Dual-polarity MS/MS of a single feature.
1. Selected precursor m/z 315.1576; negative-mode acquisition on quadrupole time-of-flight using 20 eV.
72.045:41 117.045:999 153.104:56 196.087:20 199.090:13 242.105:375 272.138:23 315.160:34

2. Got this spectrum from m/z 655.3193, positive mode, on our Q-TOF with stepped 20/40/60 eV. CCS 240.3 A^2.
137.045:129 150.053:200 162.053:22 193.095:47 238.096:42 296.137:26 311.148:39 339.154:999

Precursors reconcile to 316.1649 from 315.1576 as [M-H]-, 316.1650 from 655.3193 as [2M+Na]+.
{"formula": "C15H20N6O2", "fragments": "from the [2M+Na]+ precursor, 339.154 C15H20N6NaO2+, 193.095 C8H14N2NaO2+, 150.053 C6H9NNaO2+", "name": "2-[3-hydroxy-1-(1-phenyl-1H-1,2,3,4-tetrazol-5-yl)piperidin-3-yl]-N-methylacetamide", "smiles": "O=C(CC1(O)CCCN(c2nnnn2-c2ccccc2)C1)NC"}
